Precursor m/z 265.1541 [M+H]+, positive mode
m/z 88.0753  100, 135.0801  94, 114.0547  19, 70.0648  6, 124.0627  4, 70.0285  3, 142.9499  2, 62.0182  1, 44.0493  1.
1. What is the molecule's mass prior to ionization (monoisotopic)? 264.1474
2. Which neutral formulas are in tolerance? C9H21ClN6O (+1.1 ppm), C12H22F2N2S (-1.3 ppm), C8H21N6O2P (+1.8 ppm), C14H20N2O3 (-2.2 ppm), C14H23ClF2 (+4.5 ppm); 7 CHNOPSFCl formulas within 5 ppm
3. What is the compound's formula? C14H20N2O3
4. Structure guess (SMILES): COc1cc(C)cc(CNC(=O)N2CCOCC2)c1
5. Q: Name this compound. N-[(3-methoxy-5-methylphenyl)methyl]morpholine-4-carboxamide
6. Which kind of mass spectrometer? Orbitrap ID-X
7. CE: NCE 30%
